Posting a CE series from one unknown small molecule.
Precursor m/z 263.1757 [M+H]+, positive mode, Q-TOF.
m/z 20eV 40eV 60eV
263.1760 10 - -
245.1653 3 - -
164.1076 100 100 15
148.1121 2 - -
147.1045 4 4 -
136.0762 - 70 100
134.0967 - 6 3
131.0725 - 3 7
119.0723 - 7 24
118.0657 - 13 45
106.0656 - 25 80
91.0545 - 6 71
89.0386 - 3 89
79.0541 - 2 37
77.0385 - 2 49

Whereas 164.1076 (C10H14NO+) is the most intense fragment under gentle conditions, 136.0762 (C8H10NO+) prevails under harsh ones.
fragments: 164.1076 C10H14NO+; 136.0762 C8H10NO+; 119.0723 C8H9N+; 118.0657 C8H8N+; 106.0656 C7H8N+; 91.0545 C7H7+; 89.0386 C7H5+; 79.0541 C6H7+
formula: C15H22N2O2
smiles: c1(N(CC)CC(=O)N(C)C2CC2)cccc(CO)c1
